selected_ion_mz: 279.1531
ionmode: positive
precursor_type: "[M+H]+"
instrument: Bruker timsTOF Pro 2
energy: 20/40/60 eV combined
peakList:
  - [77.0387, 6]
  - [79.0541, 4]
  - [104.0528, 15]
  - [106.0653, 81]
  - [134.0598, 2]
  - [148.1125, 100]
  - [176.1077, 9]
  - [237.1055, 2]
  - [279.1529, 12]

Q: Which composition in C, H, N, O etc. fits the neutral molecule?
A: C15H22N2OS
Q: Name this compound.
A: 2-{4-[(propan-2-yl)amino]phenyl}-1-(thiomorpholin-4-yl)ethan-1-one
Q: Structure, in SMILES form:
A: CC(C)Nc1ccc(CC(=O)N2CCSCC2)cc1
